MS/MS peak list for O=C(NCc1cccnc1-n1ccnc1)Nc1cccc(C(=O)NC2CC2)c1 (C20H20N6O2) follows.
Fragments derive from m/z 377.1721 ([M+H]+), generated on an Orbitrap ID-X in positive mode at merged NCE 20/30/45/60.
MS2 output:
65.039; 77 | 92.049; 364 | 110.060; 425 | 120.044; 740 | 131.060; 272 | 146.024; 177 | 158.071; 775 | 175.098; 134 | 201.077; 821 | 320.114; 914 | 359.161; 72 | 377.172; 999
